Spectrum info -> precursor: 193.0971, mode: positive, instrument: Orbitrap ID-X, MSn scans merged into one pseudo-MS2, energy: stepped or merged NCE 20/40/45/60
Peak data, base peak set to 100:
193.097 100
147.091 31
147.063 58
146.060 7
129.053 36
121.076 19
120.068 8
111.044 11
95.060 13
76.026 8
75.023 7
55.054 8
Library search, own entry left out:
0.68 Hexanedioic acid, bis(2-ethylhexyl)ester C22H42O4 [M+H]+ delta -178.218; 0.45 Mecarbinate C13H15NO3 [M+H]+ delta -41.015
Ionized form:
[M+H-H2O]+
Neutral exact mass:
210.1004
Candidate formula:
C10H14N2O3
Q: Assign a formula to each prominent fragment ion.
147.091 C9H11N2+; 121.076 C7H9N2+; 120.068 C7H8N2+; 111.044 C6H7O2+; 95.060 C5H7N2+
Elucidated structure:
Cn1ccnc1C1OCCCC1C(=O)O
